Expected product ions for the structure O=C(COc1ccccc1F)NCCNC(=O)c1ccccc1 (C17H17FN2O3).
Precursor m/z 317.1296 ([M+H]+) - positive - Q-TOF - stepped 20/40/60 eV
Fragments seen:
77.039 58
84.068 11
85.052 7
105.034 100
147.092 4
148.076 19
195.093 56
196.082 23
197.080 2
299.119 5
317.130 8
